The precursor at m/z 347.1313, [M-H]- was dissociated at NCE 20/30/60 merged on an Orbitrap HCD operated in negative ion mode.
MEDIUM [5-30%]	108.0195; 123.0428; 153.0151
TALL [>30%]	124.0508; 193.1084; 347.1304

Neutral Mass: 348.1398
Formula: C17H18F2N4O2
Fragments: 193.1084 C9H13N4O-; 124.0508 C5H6N3O-; 123.0428 C5H5N3O-; 108.0195 C4H2N3O-
Name: N-(1-{1-[2-(2,4-difluorophenyl)acetyl]pyrrolidin-3-yl}-1H-pyrazol-4-yl)acetamide
Smiles: CC(=O)Nc1cnn(C2CCN(C(=O)Cc3ccc(F)cc3F)C2)c1
